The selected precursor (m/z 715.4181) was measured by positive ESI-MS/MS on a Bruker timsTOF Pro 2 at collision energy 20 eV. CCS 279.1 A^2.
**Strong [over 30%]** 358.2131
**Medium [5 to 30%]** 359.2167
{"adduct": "[2M+H]+", "formula": "C20H27N3O3"}
